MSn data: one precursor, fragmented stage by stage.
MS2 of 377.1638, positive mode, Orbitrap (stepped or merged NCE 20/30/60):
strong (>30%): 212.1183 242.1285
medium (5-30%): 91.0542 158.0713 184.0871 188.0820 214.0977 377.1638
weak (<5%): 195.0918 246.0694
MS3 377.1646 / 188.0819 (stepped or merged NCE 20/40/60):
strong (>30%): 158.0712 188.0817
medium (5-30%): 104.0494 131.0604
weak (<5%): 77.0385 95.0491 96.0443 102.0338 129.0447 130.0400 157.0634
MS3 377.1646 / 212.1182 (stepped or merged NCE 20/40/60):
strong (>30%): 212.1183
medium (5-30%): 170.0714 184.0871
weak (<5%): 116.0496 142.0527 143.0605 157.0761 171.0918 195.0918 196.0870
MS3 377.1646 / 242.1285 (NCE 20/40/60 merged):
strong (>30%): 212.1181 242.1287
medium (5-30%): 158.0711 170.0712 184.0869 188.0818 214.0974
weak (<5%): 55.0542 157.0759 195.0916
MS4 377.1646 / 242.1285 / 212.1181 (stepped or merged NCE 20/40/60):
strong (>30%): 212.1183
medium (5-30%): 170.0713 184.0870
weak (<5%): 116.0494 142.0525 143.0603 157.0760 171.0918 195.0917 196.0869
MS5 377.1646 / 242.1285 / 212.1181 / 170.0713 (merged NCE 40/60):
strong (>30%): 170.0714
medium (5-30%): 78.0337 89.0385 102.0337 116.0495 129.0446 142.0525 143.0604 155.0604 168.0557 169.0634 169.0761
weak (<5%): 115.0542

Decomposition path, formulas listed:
C18H25N4O3S+, minus C8H15NO2S gives C10H10N3O+
C18H25N4O3S+, minus C5H11NO3S gives C13H14N3+
C18H25N4O3S+, minus C4H9NO2S gives C14H16N3O+, minus CH2O gives C13H14N3+, minus C3H6 gives C10H8N3+
{"adduct": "[M+H]+", "formula": "C18H24N4O3S", "smiles": "CN(C1CCCN(c2nc3c(cc2C#N)COCC3)C1)S(=O)(=O)C1CC1"}
